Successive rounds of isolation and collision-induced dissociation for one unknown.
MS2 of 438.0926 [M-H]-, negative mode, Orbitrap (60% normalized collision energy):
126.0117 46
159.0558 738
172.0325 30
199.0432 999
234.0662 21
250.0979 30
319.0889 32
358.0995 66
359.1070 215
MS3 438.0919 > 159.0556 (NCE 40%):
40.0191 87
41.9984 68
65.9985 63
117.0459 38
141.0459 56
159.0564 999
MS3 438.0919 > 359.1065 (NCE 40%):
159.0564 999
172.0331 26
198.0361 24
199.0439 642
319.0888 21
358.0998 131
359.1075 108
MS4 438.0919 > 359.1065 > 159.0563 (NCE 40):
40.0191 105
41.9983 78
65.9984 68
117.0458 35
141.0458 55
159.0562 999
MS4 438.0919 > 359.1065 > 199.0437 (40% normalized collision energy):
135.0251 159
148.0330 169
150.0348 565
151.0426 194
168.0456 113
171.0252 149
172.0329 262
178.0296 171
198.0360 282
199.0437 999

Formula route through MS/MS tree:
C22H17FN3O4S- -(C13H10FNO3S)-> C9H7N2O-
Give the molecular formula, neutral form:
C22H18FN3O4S
Predicted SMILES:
COc1ccc(S(=O)(=O)Nc2ccc(-n3c(C)nc4ccccc4c3=O)cc2)cc1F
